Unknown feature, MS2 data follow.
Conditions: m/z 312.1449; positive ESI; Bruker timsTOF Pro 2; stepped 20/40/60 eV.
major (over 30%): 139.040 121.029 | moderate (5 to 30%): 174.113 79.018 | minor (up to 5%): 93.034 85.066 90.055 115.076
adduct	[M+H]+
formula	C15H21NO6
smiles	C(OCC1CCCO1)C(=O)N(C)Cc1cc(C(=O)O)c(C)o1
